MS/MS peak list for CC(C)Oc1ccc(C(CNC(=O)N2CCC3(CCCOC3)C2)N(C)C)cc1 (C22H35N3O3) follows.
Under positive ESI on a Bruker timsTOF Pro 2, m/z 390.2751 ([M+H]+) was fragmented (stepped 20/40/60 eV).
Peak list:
**high [> 30 %]** 345.219 [C20H29N2O3+]
**mid [5–30 %]** 168.103 [C9H14NO2+] 138.092 [C8H12NO+] 390.276 [C22H36N3O3+] 114.056
**low [≤ 5 %]** 150.092 [C9H12NO+] 79.055 [C6H7+] 107.086 [C8H11+] 81.071 [C6H9+]
CCS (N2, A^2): 209.8
